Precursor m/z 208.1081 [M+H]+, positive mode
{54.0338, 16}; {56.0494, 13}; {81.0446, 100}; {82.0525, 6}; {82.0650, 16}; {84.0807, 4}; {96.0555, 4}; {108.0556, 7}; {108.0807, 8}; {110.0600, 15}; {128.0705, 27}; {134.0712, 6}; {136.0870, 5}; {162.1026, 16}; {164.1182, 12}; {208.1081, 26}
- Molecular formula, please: C10H13N3O2
- Product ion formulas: 164.1182 C9H14N3+, 162.1026 C9H12N3+, 128.0705 C6H10NO2+, 110.0600 C6H8NO+, 82.0650 C5H8N+, 81.0446 C4H5N2+, 56.0494 C3H6N+, 54.0338 C3H4N+
- Structural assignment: O=C(O)C1CCCN(c2cnccn2)C1
- MS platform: Orbitrap ID-X
- Which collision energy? NCE 45%
